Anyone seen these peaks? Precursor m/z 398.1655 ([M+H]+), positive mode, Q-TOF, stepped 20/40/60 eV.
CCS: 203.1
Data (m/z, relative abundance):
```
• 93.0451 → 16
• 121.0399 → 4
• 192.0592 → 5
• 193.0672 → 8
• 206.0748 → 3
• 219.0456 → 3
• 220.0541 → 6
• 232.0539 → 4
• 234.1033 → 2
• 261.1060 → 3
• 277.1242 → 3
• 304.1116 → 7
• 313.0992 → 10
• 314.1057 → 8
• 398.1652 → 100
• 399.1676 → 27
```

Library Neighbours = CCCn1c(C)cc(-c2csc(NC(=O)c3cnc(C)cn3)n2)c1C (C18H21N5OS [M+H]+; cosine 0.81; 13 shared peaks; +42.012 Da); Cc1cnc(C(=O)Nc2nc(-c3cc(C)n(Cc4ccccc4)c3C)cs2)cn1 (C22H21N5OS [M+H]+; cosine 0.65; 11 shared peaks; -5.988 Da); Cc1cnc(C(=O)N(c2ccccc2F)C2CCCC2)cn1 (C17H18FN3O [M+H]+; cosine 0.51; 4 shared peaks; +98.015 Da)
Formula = C20H23N5O2S
Fragments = 314.1057 C15H16N5OS+, 304.1116 C15H18N3O2S+, 220.0541 C10H10N3OS+, 192.0592 C9H10N3S+, 93.0451 C5H5N2+
Smiles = Cc1cnc(C(=O)Nc2nc(-c3cc(C)n(CC4CCCO4)c3C)cs2)cn1
